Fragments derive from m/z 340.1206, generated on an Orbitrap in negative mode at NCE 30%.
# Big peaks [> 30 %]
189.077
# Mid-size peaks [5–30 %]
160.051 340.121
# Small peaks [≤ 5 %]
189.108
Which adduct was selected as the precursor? [M-H]-
Neutral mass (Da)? 341.1288
Composition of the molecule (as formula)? C17H16FN5O2
What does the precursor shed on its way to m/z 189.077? C8H6FNO
Translate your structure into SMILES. O=C(NCc1ccc(F)cc1)N1CCc2nc3cc[nH]n3c(=O)c2C1
